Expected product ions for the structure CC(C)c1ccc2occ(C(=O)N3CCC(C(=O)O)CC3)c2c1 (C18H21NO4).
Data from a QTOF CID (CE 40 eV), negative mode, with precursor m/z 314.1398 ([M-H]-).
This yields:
> 30 %	159.0808
5–30 %	144.0576 / 143.0504 / 241.1234 / 270.1505
≤ 5 %	242.1555 / 213.1278 / 227.1071 / 135.0809 / 163.1119 / 254.1191
Ion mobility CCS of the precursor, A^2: 185.8
